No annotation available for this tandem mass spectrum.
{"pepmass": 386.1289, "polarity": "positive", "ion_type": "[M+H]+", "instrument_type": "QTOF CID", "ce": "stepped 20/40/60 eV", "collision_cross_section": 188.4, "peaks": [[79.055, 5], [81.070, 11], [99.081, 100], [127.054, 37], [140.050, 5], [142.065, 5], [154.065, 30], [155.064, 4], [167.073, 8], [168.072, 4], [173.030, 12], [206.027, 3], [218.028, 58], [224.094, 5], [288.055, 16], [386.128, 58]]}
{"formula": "C18H19N5O3S", "smiles": "O=S1(=O)c2cccc3cccc(c23)N1Cc1nnnn1CC1CCOCC1"}
